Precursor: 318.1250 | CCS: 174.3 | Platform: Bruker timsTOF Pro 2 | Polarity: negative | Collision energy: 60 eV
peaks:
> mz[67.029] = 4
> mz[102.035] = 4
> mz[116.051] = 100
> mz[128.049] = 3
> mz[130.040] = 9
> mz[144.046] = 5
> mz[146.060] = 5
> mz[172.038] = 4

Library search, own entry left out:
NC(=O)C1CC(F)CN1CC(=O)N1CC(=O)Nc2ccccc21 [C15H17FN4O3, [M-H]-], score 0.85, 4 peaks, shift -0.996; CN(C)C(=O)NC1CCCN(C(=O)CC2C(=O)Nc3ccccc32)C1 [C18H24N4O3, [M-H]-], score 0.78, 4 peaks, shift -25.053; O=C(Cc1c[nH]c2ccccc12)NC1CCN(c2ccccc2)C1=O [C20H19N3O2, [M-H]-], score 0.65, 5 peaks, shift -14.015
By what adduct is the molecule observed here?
[M-H]-
What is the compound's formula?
C19H17N3O2
Main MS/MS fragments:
146.060 C9H8NO-, 144.046 C9H6NO-, 116.051 C8H6N-, 102.035 C7H4N-, 67.029 C3H3N2-
How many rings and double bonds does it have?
13
Annotated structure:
c1ccc(-n2cccn2)c(C(=O)NC2c3ccccc3CC2O)c1
